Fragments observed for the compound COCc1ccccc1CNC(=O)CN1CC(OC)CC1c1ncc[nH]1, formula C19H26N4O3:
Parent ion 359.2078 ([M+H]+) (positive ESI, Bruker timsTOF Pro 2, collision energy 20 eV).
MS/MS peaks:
152.108/10 = C9H14NO+|180.114/15 = C9H14N3O+|
182.097/7|208.109/8 = C10H14N3O2+|
227.119/14 = C14H15N2O+|259.145/6 = C15H19N2O2+|
291.171/100 = C16H23N2O3+|359.209/42 = C19H27N4O3+
Collision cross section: 188.1
